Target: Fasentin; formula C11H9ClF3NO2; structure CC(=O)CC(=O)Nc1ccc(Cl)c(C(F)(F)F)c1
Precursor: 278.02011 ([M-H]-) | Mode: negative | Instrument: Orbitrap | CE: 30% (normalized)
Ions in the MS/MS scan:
<83.01342, 100> = C4H3O2-; <193.99861, 86> = C7H4ClF3N-; <57.03411, 15> = C3H5O-
